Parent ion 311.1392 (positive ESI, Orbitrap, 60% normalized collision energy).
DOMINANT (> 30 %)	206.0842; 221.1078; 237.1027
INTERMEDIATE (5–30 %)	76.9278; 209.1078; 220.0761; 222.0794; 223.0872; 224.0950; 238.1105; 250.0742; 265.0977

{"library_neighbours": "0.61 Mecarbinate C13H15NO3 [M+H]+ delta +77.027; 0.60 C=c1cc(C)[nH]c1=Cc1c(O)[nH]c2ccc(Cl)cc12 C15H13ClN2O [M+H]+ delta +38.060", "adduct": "[M+H]+", "formula": "C18H18N2O3", "name": "VEGF Receptor 2 Kinase Inhibitor I", "smiles": "CCOC(=O)c1c(C)[nH]c(C=C2C(=O)Nc3ccccc32)c1C"}
